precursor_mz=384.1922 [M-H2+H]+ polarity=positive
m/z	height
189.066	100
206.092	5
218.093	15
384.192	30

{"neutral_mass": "385.2002", "candidate_formulas": "C14H33ClN5O3P (-1.0 ppm), C21H27N3O4 (+1.1 ppm), C17H33ClFNO5 (-6.6 ppm), C24H29ClFN (+8.6 ppm), C17H37ClNO2PS (+9.0 ppm); 62 CHNOPSFCl formulas within 10 ppm", "formula": "C21H27N3O4", "precursor_ion": "C21H26N3O4+", "groups": "carboxylic acid; amide; piperidine; furan; pyrazole", "smiles": "Cc1ccc(-c2nn(C)cc2C(=O)N2CCC3CC(CC(=O)O)CCC3C2)o1", "name": "2-{2-[1-methyl-3-(5-methylfuran-2-yl)-1H-pyrazole-4-carbonyl]-decahydroisoquinolin-6-yl}acetic acid", "instrument": "Bruker timsTOF Pro 2", "collision_energy": "20 eV", "ccs": "197.1"}
